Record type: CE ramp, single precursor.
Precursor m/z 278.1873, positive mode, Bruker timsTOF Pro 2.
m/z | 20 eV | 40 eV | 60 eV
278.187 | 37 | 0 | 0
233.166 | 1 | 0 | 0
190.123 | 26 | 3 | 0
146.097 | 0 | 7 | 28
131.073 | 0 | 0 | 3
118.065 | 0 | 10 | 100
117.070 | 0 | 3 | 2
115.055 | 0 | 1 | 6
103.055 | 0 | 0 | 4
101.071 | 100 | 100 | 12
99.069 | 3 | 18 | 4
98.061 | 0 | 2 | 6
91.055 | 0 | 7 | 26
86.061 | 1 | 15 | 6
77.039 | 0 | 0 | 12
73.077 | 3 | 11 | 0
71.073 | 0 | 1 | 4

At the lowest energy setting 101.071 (C4H9N2O+) is the base peak; at the highest, 118.065 (C8H8N+) is.
1. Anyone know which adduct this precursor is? [M+H]+
2. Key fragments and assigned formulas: 190.123 C12H16NO+; 146.097 C10H12N+; 118.065 C8H8N+; 101.071 C4H9N2O+; 99.069 C5H9NO+; 91.055 C7H7+; 86.061 C4H8NO+; 77.039 C6H5+
3. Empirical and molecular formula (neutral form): C15H23N3O2
4. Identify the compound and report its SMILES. CN(CC(N)=O)CC1OCCN(C)C1c1ccccc1
